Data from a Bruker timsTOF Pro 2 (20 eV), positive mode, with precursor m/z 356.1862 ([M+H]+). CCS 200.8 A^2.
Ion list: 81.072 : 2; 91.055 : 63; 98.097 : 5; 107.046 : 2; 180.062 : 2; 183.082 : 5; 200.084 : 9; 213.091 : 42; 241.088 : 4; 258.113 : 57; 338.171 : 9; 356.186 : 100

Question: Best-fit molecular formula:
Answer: C21H25NO4
Question: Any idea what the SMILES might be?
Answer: O=C(COc1ccc(OCc2ccccc2)cc1)NC1CCC(O)CC1
